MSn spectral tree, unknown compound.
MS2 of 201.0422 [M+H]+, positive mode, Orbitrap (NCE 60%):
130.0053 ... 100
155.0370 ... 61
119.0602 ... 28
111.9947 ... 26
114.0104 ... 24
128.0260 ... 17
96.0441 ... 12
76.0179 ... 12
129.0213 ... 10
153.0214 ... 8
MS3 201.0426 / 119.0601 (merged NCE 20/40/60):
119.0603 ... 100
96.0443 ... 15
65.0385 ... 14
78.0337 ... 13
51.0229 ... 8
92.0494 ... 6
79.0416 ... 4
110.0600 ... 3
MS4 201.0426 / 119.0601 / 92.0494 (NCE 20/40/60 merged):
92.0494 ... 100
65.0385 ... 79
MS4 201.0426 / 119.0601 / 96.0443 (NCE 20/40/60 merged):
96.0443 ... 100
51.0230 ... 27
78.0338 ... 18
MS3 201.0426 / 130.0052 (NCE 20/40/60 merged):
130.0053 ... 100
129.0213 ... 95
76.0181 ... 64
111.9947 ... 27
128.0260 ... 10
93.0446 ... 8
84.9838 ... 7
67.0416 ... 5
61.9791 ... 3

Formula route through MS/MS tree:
C8H10ClN2O2+, minus CH3ClO2 gives C7H7N2+, minus CHN gives C6H6N+
Formula:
C8H9ClN2O2
Write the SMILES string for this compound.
CN(CC(=O)O)c1ccc(Cl)cn1
